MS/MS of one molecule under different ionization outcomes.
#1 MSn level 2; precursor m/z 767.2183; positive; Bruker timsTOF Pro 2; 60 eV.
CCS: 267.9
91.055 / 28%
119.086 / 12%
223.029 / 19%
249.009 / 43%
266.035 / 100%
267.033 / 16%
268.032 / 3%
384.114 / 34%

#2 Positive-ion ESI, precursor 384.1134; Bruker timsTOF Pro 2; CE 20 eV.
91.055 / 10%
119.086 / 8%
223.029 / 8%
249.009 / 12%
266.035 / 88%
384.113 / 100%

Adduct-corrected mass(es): 383.1055 from 767.2183 as [2M+H]+; 383.1061 from 384.1134 as [M+H]+.
Question: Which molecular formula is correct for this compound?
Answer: C18H17N5O3S
Question: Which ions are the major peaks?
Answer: from the [2M+H]+ precursor, 119.086 C9H11+, 91.055 C7H7+
Question: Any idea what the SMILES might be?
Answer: CC(CNC(=O)c1nc2n(n1)-c1ccccc1S(=O)(=O)N2)c1ccccc1
